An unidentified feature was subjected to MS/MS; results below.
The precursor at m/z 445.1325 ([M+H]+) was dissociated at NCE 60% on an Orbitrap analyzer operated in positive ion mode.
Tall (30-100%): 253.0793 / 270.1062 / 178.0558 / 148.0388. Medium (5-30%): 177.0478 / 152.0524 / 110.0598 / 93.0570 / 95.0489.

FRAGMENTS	270.1062 C15H16N3S+, 253.0793 C15H13N2S+, 178.0558 C9H10N2S+, 177.0478 C9H9N2S+, 148.0388 C8H6NO2+, 93.0570 C6H7N+
FORMULA	C24H20N4O3S
SMILES	C(C(=O)N(Cc1ccccn1)c1nc2c(C)c(C)ccc2s1)n1c(=O)oc2ccccc21
